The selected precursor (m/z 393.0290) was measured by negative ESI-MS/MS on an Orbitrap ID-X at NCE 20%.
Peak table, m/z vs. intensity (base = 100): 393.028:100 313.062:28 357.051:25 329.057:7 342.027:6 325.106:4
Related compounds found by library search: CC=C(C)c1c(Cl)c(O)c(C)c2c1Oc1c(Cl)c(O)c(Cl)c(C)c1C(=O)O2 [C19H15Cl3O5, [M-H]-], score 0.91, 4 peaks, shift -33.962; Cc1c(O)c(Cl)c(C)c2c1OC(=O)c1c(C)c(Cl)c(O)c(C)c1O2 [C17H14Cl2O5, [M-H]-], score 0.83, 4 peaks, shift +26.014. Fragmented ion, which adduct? [M-H]-. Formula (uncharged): C19H16Cl2O5. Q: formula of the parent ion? C19H15Cl2O5-. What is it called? Ustin II. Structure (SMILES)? CC=C(C)c1c(Cl)c(O)c(C)c2c1Oc1cc(O)c(Cl)c(C)c1C(=O)O2.
